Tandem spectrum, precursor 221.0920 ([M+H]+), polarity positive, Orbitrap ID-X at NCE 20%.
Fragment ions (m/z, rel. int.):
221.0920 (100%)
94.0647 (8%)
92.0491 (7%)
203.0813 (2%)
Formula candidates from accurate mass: C11H12N2O3 (-0.3 ppm), C9H14F2N2S (+0.7 ppm), C6H13ClN6O (+3.6 ppm)
Which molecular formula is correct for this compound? C11H12N2O3
Annotate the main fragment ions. 94.0647 C6H8N+; 92.0491 C6H6N+
Canonical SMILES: O=C(O)C1CC(=O)N(Cc2cccnc2)C1
